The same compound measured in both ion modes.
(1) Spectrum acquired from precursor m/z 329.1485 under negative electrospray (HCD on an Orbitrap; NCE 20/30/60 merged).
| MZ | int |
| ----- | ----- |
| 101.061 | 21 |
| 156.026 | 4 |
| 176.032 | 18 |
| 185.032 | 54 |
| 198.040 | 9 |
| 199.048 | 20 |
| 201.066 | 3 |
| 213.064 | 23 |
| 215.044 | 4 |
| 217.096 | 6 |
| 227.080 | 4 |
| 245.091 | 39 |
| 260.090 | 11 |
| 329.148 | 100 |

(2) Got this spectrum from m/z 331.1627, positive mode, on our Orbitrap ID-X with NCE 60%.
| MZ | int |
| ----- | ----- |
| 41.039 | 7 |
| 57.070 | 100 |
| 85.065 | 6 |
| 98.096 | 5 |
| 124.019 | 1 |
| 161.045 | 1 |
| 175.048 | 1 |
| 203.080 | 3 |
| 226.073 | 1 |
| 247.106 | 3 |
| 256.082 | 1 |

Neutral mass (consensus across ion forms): 330.1558 from 329.1485 as [M-H]-, 330.1554 from 331.1627 as [M+H]+
FORMULA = C16H21F3N2O2
FRAGMENTS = from the [M+H]+ precursor, 85.065 C5H9O+, 57.070 C4H9+, 41.039 C3H5+
SMILES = C1CN(c2ccc(C(F)(F)F)cc2NC(=O)CC(C)C)CCO1
